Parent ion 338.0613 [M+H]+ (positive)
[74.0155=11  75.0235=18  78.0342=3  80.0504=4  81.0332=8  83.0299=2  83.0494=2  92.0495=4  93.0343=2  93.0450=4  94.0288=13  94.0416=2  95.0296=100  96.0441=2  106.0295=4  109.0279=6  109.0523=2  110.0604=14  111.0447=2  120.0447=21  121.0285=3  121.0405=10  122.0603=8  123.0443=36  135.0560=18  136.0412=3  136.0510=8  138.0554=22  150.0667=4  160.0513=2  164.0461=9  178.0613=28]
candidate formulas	C22H8FNO2 (+0.3 ppm), C14H12FN3O4S (+2.3 ppm), C13H14ClF2NO5 (+3.5 ppm), C10H12FN3O9 (-5.1 ppm), C9H10F3N7O2S (-8.5 ppm); 98 CHNOPSFCl formulas within 10 ppm
formula	C14H12FN3O4S
precursor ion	C14H13FN3O4S+
fragments	178.0613 C8H8N3O2+; 95.0296 C6H4F+; 75.0235 C6H3+
groups	sulfonamide, benzene ring, furan, aryl fluoride
smiles	Cc1cc(-c2nnc(NS(=O)(=O)c3ccc(F)cc3)o2)c(C)o1
instrument	Bruker timsTOF Pro 2
collision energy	60 eV
ccs	175.5
